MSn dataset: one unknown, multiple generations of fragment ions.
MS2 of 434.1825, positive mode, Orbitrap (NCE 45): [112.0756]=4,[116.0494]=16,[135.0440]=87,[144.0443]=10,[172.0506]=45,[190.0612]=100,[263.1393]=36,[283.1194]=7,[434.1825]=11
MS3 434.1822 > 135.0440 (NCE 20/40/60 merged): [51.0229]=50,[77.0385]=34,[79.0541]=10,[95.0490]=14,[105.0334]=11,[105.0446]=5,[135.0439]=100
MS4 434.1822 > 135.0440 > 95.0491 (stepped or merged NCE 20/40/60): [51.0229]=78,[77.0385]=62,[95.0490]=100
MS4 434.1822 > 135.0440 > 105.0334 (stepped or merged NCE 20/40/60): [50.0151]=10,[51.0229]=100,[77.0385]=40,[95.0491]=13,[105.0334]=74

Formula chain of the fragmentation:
C23H24N5O4+ -(C15H17N5O2)-> C8H7O2+ -(C2O)-> C6H7O+
C23H24N5O4+ -(C15H17N5O2)-> C8H7O2+ -(CH2O)-> C7H5O+
Question: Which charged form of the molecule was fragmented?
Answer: [M+H]+
Question: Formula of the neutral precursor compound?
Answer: C23H23N5O4
Question: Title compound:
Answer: N-[(2H-1,3-BENZODIOXOL-5-YL)METHYL]-1-[5-(PYRIDIN-4-YL)-1H-PYRAZOLE-3-CARBONYL]PIPERIDINE-3-CARBOXAMIDE
Question: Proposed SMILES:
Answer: O=C(NCc1ccc2c(c1)OCO2)C1CCCN(C(=O)c2cc(-c3ccncc3)n[nH]2)C1
